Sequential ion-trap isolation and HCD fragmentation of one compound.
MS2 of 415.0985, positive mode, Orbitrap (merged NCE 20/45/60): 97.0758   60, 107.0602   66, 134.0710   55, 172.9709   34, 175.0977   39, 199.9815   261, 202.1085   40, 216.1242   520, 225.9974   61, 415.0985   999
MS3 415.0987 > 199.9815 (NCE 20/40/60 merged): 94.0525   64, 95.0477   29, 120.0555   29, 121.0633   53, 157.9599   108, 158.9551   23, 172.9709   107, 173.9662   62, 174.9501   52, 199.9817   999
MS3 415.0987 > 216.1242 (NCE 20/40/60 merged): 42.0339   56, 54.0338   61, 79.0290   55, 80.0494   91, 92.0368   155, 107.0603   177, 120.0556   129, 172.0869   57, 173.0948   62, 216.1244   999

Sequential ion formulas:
C17H20BrN8+ -(C11H13N5)-> C6H7BrN3+
C17H20BrN8+ -(C6H6BrN3)-> C11H14N5+
{"adduct": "[M+H]+", "formula": "C17H19BrN8", "smiles": "Cc1cc(C)n(-c2ccc(N3CCN(c4ncc(Br)cn4)CC3)nn2)n1"}
